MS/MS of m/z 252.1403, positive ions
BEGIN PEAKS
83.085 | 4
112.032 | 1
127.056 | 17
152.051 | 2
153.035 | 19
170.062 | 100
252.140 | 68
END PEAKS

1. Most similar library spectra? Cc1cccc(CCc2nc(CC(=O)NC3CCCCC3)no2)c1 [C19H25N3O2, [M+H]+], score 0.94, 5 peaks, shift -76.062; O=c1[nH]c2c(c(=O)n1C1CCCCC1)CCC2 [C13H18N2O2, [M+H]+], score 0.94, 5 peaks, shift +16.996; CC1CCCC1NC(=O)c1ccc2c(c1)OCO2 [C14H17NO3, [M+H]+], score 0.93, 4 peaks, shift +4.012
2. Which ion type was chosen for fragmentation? [M+H]+
3. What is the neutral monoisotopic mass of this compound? 251.1322
4. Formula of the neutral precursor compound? C14H18FNO2
5. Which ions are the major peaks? 170.062 C8H9FNO2+; 153.035 C8H6FO2+; 127.056 C7H8FO+
6. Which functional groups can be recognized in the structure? amide; methoxy; benzene ring; aryl fluoride
7. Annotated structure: COc1ccc(C(=O)NC2CCCCC2)cc1F
8. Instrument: Bruker timsTOF Pro 2
9. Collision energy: 20 eV
10. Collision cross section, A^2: 160.3
